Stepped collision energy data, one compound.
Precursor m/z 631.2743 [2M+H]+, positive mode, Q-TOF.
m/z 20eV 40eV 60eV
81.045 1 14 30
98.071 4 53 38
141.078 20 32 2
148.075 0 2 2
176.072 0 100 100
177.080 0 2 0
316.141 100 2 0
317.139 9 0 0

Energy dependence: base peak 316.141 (C15H18N5O3+) at low CE -> 176.072 (C10H10NO2+) at high CE.
Q: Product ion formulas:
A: 316.141 C15H18N5O3+, 176.072 C10H10NO2+, 141.078 C5H9N4O+, 98.071 C4H8N3+, 81.045 C4H5N2+
Q: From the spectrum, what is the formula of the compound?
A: C15H17N5O3
Q: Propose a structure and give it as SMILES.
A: CC(NC(=O)NCc1cc[nH]n1)c1ccc2c(c1)NC(=O)CO2
